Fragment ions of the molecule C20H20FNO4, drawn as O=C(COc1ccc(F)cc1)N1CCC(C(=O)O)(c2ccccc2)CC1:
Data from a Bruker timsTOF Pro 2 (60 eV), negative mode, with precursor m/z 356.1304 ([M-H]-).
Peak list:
**30-100%** 111.025
**5-30%** 91.019
